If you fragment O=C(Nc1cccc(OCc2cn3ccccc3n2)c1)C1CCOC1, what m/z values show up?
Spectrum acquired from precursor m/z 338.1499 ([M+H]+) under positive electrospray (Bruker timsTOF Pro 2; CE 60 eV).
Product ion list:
"78.0344","130"(C5H4N+) "105.0450","694" "131.0607","999"(C8H7N2+) "132.0681","302"(C8H8N2+)
